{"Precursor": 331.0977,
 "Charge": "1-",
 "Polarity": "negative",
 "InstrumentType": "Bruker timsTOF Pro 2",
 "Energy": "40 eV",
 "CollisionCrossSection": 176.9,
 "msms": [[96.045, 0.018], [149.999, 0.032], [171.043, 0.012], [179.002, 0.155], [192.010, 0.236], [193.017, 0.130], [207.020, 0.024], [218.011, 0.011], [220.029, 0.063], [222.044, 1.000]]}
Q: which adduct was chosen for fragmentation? [M-H]-. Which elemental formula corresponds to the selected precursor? C16H16ClN4O2-. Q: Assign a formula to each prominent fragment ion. 222.044 C10H9ClN3O-, 193.017 C9H6ClN2O-, 179.002 C8H4ClN2O-. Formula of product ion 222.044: C10H9ClN3O-. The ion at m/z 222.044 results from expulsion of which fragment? C6H7NO. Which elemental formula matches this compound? C16H17ClN4O2. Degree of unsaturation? 10. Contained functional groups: tertiary amine, benzene ring, pyrimidine, aryl chloride. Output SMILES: Cc1noc(C)c1CN(C)Cc1nc2ccc(Cl)cc2c(=O)[nH]1.
